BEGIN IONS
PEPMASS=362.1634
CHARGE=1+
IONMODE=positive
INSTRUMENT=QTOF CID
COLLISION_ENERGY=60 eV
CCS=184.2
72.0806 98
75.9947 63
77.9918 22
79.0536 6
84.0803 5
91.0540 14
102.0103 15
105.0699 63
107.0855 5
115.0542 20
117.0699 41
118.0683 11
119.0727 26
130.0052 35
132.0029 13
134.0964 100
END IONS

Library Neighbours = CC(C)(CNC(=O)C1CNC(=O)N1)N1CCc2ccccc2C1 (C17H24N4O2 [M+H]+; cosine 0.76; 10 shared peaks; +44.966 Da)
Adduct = [M+H]+
Formula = C19H24ClN3O2
Fragments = 134.0964 C9H12N+, 117.0699 C9H9+, 105.0699 C8H9+, 75.9947 C2H3ClN+, 72.0806 C4H10N+
Smiles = Cc1noc(Cl)c1CC(=O)NCC(C)(C)N1CCc2ccccc2C1
